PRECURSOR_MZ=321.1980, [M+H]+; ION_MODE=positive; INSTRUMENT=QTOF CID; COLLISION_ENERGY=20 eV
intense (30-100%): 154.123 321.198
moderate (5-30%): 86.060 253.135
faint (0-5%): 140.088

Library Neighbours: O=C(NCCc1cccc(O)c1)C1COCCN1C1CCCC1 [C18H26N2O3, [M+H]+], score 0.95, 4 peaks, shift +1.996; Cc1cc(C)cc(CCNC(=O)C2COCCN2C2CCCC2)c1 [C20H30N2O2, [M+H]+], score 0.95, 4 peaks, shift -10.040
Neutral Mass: 320.1900
Formula: C18H25FN2O2
Smiles: O=C(NCCc1cccc(F)c1)C1COCCN1C1CCCC1
